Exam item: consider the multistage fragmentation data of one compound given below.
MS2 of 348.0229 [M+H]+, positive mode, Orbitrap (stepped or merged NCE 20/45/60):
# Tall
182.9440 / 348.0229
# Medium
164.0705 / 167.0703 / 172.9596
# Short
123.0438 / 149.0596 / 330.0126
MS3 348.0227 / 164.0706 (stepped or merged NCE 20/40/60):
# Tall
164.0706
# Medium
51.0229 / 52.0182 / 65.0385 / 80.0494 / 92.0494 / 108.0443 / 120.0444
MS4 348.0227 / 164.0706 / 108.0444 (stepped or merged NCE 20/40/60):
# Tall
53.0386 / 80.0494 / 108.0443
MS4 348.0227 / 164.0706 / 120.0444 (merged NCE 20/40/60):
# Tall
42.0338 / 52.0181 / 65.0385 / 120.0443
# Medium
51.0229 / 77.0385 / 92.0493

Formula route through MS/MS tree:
C16H15BrNO3+, minus C7H5BrO gives C9H10NO2+, minus C3H4O gives C6H6NO+
C16H15BrNO3+, minus C7H5BrO gives C9H10NO2+, minus C2H4O gives C7H6NO+
formula	C16H14BrNO3
smiles	Cc1cc(NC(=O)c2ccc(Br)cc2)cc2c1OCCO2
